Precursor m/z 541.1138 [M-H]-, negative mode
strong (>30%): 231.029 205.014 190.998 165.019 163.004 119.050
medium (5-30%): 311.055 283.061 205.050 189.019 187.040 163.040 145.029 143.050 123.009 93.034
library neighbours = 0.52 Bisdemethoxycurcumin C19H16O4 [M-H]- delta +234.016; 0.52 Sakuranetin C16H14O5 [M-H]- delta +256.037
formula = C30H22O10
fragments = 283.061 C16H11O5-, 231.029 C12H7O5-, 187.040 C11H7O3-, 165.019 C8H5O4-, 163.004 C8H3O4-, 145.029 C9H5O2-, 123.009 C6H3O3-, 119.050 C8H7O-
class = Biflavonoids and polyflavonoids
np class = Shikimates and Phenylpropanoids; Flavonoids
smiles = O=C1CC(c2ccc(O)cc2)Oc2cc(O)c(-c3c(O)cc(O)c4c3OC(c3ccc(O)cc3)CC4=O)c(O)c21
name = Rhusflavone
main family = Anacardiaceae
instrument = Orbitrap ID-X
collision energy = NCE 60
